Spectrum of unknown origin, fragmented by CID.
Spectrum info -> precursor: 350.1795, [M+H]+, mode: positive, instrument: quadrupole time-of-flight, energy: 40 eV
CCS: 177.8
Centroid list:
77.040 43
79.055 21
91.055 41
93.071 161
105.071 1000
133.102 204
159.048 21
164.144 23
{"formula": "C19H27NO3S", "smiles": "Cc1ccc(CC(C)N(C)C(=O)C2CC23CCS(=O)(=O)CC3)cc1"}
